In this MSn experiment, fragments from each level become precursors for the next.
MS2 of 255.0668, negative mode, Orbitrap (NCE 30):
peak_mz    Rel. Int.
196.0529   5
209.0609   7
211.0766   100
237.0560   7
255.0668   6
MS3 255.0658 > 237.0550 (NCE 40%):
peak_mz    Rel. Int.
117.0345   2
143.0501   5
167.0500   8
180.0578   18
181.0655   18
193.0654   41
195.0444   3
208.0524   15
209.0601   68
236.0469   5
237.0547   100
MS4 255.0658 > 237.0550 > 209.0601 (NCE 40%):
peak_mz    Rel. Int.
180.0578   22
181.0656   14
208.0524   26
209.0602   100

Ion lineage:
C15H11O4- -(H2O)-> C15H9O3- -(CO)-> C14H9O2-
Q: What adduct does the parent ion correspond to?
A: [M-H]-
Q: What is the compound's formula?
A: C15H12O4
Q: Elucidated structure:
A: O=C1OC(c2ccc(O)cc2)Cc2cccc(O)c21
Q: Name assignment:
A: Hydrangenol
Q: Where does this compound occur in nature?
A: Hydrangea macrophylla, Hydrangea serrata, Hydrangea febrifuga, Hydrangea chinensis
